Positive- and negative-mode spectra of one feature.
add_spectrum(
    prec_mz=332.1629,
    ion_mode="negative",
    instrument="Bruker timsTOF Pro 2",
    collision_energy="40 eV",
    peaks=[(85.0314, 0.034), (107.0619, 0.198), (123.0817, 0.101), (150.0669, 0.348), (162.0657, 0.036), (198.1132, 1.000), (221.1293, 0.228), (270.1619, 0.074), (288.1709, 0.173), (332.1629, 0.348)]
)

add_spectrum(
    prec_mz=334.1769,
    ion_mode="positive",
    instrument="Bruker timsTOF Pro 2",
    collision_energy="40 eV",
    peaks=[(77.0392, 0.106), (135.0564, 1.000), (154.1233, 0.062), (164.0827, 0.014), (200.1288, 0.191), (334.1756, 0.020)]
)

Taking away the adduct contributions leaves 333.1702 from 332.1629 as [M-H]-; 333.1696 from 334.1769 as [M+H]+.
Elemental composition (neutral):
C17H23N3O4
Fragment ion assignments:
from the [M-H]- precursor, 288.1709 C16H22N3O2-; 198.1132 C10H16NO3-; 150.0669 C7H8N3O-; 123.0817 C8H11O-; 107.0619 C6H7N2-
Structure, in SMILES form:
O=C(O)C1CCC(C2CCN(C(=O)c3cc(C4CC4)[nH]n3)CC2)O1
